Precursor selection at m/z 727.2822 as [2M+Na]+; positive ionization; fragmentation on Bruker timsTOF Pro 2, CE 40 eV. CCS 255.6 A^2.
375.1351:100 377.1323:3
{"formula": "C17H24N2O4S"}
